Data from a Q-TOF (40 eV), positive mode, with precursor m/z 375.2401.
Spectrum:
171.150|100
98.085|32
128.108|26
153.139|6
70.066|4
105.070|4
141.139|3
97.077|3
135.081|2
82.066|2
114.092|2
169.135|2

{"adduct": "[M+H]+", "formula": "C20H30N4O3", "smiles": "c1c(C)cc(C)cc1OCc1noc(CN2CCN(C(CC)CO)CC2)n1"}
